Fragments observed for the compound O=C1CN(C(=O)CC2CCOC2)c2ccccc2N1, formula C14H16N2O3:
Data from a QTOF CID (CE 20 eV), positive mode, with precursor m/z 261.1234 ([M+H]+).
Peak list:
mz,intensity,formula
69.0338,50,C4H5O+
113.0600,97,C6H9O2+
121.0765,54,C7H9N2+
147.0560,92,C8H7N2O+
149.0714,999,C8H9N2O+
175.0508,31,C9H7N2O2+
233.1288,25,C13H17N2O2+
261.1242,307,C14H17N2O3+
